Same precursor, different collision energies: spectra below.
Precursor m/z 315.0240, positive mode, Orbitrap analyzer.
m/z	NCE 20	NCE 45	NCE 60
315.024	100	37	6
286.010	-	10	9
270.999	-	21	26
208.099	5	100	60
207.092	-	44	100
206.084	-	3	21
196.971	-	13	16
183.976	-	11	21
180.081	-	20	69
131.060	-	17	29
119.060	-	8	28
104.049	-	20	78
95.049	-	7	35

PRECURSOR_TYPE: [M+H]+. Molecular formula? C14H11BrN4. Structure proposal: Nc1c(-c2ccc(Br)cc2)nnn1-c1ccccc1. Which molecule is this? 4-(4-bromophenyl)-1-phenyl-1H-1,2,3-triazol-5-amine.
